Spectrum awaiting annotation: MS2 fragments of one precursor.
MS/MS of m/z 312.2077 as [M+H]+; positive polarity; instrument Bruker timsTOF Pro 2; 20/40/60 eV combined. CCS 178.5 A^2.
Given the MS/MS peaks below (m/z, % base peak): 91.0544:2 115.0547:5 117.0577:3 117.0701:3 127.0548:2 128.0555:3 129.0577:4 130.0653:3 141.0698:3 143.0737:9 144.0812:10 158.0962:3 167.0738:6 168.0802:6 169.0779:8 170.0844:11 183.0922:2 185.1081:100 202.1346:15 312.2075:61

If [M+H]+ is correct, the neutral compound is 312.2077 - 1.0073 = 311.2004 Da.
Accurate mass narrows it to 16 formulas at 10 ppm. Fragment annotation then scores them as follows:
C19H25N3O +2.1 ppm, 95%
C17H30NO2P -3.2 ppm, 16%
C9H23F2N9O +3.4 ppm, 73%
C11H29N5O3S +4.2 ppm, 69%
C12H22FN9 +7.1 ppm, 39%
C19H25N3O accounts for the largest share of fragment intensity and is selected (+2.1 ppm, RDBE 9).
Consistent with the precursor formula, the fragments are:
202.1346 C12H16N3+, loss of C7H10O
185.1081 C12H13N2+, loss of C7H13NO
170.0844 C11H10N2+, loss of C8H16NO
144.0812 C10H10N+, loss of C9H16N2O
143.0737 C10H9N+, loss of C9H17N2O
Which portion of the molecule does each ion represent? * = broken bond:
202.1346 *NCc1ccccc1-n1nc(C)cc1C
185.1081 *Cc1ccccc1-n1nc(C)cc1C
170.0844 *c1ccccc1-n1nc(C)cc1C
Structure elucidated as Cc1cc(C)n(-c2ccccc2CNC(=O)CCC2CCC2)n1; its formula is C19H25N3O.
